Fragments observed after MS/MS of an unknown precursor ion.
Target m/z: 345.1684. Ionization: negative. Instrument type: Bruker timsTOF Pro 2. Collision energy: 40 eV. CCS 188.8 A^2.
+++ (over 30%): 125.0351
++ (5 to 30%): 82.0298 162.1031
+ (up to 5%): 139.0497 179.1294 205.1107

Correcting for [M-H]-, the parent compound comes out at 345.1684 + 1.0073 = 346.1757 Da.
Even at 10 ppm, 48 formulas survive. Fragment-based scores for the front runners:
C16H22N6O3 +1.0 ppm, 100%
C13H23FN6O4 -2.3 ppm, 100%
C11H23ClN10O +3.4 ppm, 100%
C15H26N2O7 +4.8 ppm, 100%
C16H22F4N4 -6.9 ppm, 100%
Although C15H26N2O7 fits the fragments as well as C16H22N6O3 does, the formula is C16H22N6O3 (+1.0 ppm, RDBE 9).
The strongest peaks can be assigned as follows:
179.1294 C9H15N4-, loss of C7H6N2O3
162.1031 C9H12N3-, loss of C7H9N3O3
125.0351 C5H5N2O2-, loss of C11H16N4O
82.0298 C4H4NO-, loss of C12H17N5O2
Give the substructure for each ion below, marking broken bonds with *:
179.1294 *NC1CCc2nnc(C(C)C)n2C1
162.1031 *C1CCc2nnc(C(C)C)n2C1
125.0351 *n1ccc(=O)n(C)c1=O
The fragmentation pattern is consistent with CC(C)c1nnc2n1CC(NC(=O)Cn1ccc(=O)n(C)c1=O)CC2, formula C16H22N6O3.
Note: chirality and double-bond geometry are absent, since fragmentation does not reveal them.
